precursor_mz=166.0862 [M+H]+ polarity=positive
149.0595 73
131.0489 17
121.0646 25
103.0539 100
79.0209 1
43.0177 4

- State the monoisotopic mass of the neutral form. 165.0790
- What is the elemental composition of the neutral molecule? C9H11NO2
- Determine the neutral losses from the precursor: H3N (ammonia) to 149.0595
- Chemical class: Organic acids and derivatives / Carboxylic acids and derivatives
- Connectivity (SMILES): CC(N)(C(=O)O)c1ccccc1
- Which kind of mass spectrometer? Orbitrap ID-X
- Collision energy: NCE 20
